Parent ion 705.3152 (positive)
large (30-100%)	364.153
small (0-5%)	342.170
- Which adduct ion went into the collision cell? [2M+Na]+
- Mass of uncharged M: 341.1627
- Suggest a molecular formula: C20H23NO4
- MS2 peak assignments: 364.153 C20H23NNaO4+
- Instrument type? Bruker timsTOF Pro 2
- Which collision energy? 40 eV
- Collision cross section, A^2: 264.4
